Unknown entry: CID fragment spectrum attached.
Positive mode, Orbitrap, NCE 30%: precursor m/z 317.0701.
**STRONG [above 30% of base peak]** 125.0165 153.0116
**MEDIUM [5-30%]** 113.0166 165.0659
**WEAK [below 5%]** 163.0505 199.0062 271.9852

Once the [M+H]+ adduct is accounted for, M = 317.0701 - 1.0073 = 316.0628 Da.
Exam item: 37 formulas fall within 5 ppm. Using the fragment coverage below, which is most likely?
C14H12N4O3S -0.6 ppm, 99%
C13H14ClFN2O4 +0.7 ppm, 99%
C12H14FN2O5P +1.2 ppm, 99%
Rather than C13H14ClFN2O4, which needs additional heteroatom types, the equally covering C14H12N4O3S is selected (-0.6 ppm, RDBE 11).
Assign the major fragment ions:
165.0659 C8H9N2O2+, loss of C6H4N2OS
163.0505 C8H7N2O2+, loss of C6H6N2OS
153.0116 C6H5N2OS+, loss of C8H8N2O2
125.0165 C5H5N2S+, loss of C9H8N2O3
113.0166 C4H5N2S+, loss of C10H8N2O3
Product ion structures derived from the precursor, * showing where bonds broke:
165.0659 *NN=Cc1ccc2c(c1)OCO2
163.0505 *NN=Cc1ccc2c(c1)OCO2
153.0116 *C(=O)CSc1ncccn1
125.0165 *CSc1ncccn1
Confirmed: O=C(CSc1ncccn1)NN=Cc1ccc2c(c1)OCO2 (C14H12N4O3S).
